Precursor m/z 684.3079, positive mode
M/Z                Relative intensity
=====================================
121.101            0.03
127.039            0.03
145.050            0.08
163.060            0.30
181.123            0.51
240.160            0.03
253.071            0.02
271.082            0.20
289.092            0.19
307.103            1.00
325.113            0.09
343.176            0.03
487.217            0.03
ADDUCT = [M+NH4]+
NEUTRAL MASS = 666.2735
FORMULA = C29H46O17
FRAGMENTS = 325.113 C12H21O10+; 307.103 C12H19O9+; 289.092 C12H17O8+; 271.082 C12H15O7+; 181.123 C11H17O2+; 163.060 C6H11O5+; 145.050 C6H9O4+; 121.101 C9H13+
CLASS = Lipids and lipid-like molecules > Saccharolipids
SMILES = C=CC(C)(CCC=C(C)C(=O)OC)OC1OC(COC(=O)CC(C)(O)CC(=O)O)C(OC2OC(CO)C(O)C(O)C2O)C(O)C1O
INSTRUMENT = Orbitrap ID-X
COLLISION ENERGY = NCE 15%
